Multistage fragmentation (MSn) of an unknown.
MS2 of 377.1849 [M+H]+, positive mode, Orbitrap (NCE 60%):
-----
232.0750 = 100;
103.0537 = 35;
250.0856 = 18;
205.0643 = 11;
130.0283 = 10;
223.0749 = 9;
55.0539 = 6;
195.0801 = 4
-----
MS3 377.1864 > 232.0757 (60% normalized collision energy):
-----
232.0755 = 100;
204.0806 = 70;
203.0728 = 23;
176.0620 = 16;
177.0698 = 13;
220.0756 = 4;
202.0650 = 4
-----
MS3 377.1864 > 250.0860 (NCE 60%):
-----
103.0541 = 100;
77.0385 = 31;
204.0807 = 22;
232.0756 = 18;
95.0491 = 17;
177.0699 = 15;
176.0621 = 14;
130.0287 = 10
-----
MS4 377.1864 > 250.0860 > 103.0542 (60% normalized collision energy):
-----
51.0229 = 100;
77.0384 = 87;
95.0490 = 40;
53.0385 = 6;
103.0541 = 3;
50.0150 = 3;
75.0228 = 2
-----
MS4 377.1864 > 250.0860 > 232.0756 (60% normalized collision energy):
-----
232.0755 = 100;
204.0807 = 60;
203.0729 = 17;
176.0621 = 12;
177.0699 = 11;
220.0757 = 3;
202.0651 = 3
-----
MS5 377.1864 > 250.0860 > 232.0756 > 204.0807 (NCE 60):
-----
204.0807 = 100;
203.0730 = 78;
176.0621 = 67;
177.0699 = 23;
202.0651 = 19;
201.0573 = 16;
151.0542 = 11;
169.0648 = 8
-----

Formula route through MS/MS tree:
C23H25N2O3+ -(C7H15NO2)-> C16H10NO+
C23H25N2O3+ -(C7H13NO)-> C16H12NO2+ -(C8H5NO2)-> C8H7+
C23H25N2O3+ -(C7H13NO)-> C16H12NO2+ -(H2O)-> C16H10NO+ -(CO)-> C15H10N+
{"formula": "C23H24N2O3", "smiles": "C(=O)(NC1CCCCC1)C(Cc1ccccc1)N1C(=O)c2ccccc2C1=O"}
